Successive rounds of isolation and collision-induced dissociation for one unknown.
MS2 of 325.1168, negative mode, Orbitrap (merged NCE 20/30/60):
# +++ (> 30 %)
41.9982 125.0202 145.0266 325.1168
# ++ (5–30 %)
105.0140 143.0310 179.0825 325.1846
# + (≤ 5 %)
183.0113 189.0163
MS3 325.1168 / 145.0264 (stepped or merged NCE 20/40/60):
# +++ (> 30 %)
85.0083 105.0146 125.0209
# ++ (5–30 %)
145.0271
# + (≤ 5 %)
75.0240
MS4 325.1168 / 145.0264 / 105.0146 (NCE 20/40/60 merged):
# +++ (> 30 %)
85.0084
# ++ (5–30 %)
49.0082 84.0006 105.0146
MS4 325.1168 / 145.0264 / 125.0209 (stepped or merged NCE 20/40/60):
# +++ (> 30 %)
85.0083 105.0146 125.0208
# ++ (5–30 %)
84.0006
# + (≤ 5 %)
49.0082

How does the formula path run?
C16H16F3N2O2-, minus C9H12N2O2 gives C7H4F3-, minus F2H2 gives C7H2F-
C16H16F3N2O2-, minus C9H12N2O2 gives C7H4F3-, minus FH gives C7H3F2-
What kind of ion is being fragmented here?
[M-H]-
Which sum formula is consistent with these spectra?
C16H17F3N2O2
Putative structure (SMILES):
O=C1CCC(NC(=O)c2cccc(C(F)F)c2F)C2(CCC2)N1
